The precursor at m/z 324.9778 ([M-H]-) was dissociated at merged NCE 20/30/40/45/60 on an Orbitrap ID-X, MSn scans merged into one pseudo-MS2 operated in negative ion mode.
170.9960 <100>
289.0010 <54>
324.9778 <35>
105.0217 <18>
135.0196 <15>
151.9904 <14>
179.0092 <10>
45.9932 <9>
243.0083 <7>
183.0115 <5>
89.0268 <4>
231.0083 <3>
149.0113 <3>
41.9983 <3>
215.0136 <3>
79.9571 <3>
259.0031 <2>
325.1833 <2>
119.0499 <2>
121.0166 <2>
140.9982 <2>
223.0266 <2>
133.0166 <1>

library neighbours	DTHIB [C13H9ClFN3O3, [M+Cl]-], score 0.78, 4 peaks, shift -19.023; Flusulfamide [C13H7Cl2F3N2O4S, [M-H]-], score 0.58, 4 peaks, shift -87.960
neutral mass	325.9861
candidate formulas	C11H3F5O6 (+0.3 ppm), C11H12ClFO4S2 (+0.4 ppm), C10H12FO5PS2 (+0.9 ppm), C13H8Cl2N2O4 (-3.2 ppm); 48 CHNOPSFCl formulas within 5 ppm
formula	C13H8Cl2N2O4
fragments	289.0010 C13H6ClN2O4-; 243.0083 C13H6ClNO2-; 170.9960 C6H4ClN2O2-; 151.9904 C7H3ClNO-; 135.0196 C6H3N2O2-; 89.0268 C6H3N-; 45.9932 NO2-
rdbe	10
class	Benzene and substituted derivatives / Anilides
name	niclosamide
smiles	c1(O)ccc(Cl)cc1C(=O)Nc1ccc([N+](=O)[O-])cc1Cl
